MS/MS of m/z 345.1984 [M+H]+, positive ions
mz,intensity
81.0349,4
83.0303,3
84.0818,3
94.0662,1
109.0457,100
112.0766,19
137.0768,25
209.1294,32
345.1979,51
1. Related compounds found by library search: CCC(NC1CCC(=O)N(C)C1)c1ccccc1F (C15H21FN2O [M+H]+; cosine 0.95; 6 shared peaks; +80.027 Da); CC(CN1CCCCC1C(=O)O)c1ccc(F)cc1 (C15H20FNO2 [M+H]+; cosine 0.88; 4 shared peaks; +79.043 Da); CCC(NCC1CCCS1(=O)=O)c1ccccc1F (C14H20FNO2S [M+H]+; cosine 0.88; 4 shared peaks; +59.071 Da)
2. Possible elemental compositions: C20H25FN2O2 (+3.2 ppm), C14H27F3N2O4 (-3.4 ppm), C14H30ClFN2O4 (+9.6 ppm); 39 CHNOPSFCl formulas within 10 ppm
3. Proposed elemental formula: C20H25FN2O2
4. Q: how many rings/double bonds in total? 9
5. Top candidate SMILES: CCC(c1ccc(F)cc1)N1CCC(C(=O)NCc2ccco2)CC1
6. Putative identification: 1-[1-(4-fluorophenyl)propyl]-N-[(furan-2-yl)methyl]piperidine-4-carboxamide
7. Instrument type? Bruker timsTOF Pro 2
8. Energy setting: stepped 20/40/60 eV
9. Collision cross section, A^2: 184.5
